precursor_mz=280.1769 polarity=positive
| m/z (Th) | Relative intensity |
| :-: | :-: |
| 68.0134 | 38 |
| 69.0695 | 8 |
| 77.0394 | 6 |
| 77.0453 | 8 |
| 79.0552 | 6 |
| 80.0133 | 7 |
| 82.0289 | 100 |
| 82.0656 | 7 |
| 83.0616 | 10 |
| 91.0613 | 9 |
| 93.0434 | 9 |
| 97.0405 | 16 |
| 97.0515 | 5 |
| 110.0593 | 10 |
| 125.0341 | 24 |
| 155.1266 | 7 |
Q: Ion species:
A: [M+H]+
Q: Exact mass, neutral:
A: 279.1695
Q: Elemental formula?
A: C13H21N5O2
Q: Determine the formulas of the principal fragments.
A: 110.0593 C6H8NO+; 82.0656 C5H8N+; 82.0289 C4H4NO+; 69.0695 C5H9+; 68.0134 C3H2NO+
Q: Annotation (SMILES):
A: NC(=O)Cn1cc(C(=O)NCCC2CCCCC2)nn1
Q: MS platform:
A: Bruker timsTOF Pro 2
Q: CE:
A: 60 eV
Q: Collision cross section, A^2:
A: 175.2
